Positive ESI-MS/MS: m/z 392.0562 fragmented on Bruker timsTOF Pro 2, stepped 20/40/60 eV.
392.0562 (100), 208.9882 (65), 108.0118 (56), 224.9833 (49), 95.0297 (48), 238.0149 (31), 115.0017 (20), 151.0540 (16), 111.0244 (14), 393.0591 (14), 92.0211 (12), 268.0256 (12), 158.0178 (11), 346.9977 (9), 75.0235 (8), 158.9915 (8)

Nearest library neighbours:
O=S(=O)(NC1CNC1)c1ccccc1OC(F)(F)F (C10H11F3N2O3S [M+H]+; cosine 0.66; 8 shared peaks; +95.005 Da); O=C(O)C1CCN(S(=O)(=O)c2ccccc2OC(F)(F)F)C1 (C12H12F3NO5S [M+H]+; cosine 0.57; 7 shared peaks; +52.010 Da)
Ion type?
[M+H]+
Formula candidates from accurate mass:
C11H14ClF4N5O2S (-0.9 ppm), C11H16F3N3O5S2 (+1.5 ppm), C13H12ClF2N5O5 (-1.5 ppm), C15H14ClF3N3O2P (+6.4 ppm), C17H14NO8P (+8.2 ppm); 193 CHNOPSFCl formulas within 10 ppm
Which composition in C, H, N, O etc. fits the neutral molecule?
C11H16F3N3O5S2
Fragmentation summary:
346.9977 C9H10F3N2O5S2+, 268.0256 C9H9F3NO3S+, 224.9833 C7H4F3O3S+, 151.0540 C4H11N2O2S+, 108.0118 C2H6NO2S+
Losses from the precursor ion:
C2H7N (dimethylamine or ethylamine) to 346.9977
Which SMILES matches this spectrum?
CN(C)S(=O)(=O)NCCNS(=O)(=O)c1ccccc1OC(F)(F)F
What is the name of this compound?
dimethyl({2-[2-(trifluoromethoxy)benzenesulfonamido]ethyl}sulfamoyl)amine
